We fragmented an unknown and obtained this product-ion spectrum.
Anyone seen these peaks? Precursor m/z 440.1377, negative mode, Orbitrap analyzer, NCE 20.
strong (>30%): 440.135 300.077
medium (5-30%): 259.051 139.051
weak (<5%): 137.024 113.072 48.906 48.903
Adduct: [M-H]-
Formula: C19H22F3N5O2S
Smiles: Cc1nc(NC(=O)N2CCCC2C(N)=O)sc1-c1ccnc(C(C)(C)C(F)(F)F)c1
Name: alpelisib
